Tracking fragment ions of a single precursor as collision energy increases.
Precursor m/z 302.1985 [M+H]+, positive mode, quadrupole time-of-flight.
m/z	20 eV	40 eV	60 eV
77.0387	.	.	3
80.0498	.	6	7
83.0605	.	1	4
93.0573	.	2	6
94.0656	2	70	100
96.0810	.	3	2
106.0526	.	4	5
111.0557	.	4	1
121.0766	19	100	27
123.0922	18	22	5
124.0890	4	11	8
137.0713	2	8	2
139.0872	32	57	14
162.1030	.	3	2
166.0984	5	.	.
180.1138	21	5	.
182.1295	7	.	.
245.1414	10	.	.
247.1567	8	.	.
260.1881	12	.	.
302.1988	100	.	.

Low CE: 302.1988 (C16H24N5O+) most intense. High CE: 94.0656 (C6H8N+) most intense.
Formula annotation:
C16H23N5O
Canonical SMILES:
CCc1ncc(CN2CCCC(c3nnc(C)o3)C2C)cn1
